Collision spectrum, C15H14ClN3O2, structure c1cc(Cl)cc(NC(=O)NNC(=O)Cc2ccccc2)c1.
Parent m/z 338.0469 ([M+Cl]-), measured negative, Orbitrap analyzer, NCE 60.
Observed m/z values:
S (above 30% of base peak) at m/z 41.9980 [CNO-],44.9977,57.0089 [CHN2O-],91.0547 [C7H7-],149.0713 [C8H9N2O-].
M (5-30%) at m/z 94.0403,125.0161,126.0111 [C6H5ClN-].
